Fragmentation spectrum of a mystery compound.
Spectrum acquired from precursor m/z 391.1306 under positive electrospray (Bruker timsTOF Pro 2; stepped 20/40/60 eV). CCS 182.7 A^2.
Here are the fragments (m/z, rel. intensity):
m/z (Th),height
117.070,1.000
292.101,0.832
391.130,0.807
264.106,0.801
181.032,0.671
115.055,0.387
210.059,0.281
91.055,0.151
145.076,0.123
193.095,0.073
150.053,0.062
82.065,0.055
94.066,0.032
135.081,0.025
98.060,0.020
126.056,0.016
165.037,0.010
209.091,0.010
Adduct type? [M+H]+
Monoisotopic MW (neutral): 390.1225
Ion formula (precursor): C17H22F3N2O3S+
Can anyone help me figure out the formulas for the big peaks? 292.101 C15H18NO3S+, 264.106 C14H18NO2S+, 117.070 C9H9+, 115.055 C9H7+, 91.055 C7H7+
Annotation, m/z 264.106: C14H18NO2S+
The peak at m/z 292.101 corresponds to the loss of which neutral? C2H4F3N
Key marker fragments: 91.055 = benzyl/tropylium
Give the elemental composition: C17H21F3N2O3S
Anyone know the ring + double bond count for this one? 7
Substructures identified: amide, sulfonamide, benzene ring, piperidine, trifluoromethyl
Canonical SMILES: S(=O)(=O)(c1ccc2c(c1)CCC2)N1CCC(C(=O)NCC(F)(F)F)CC1
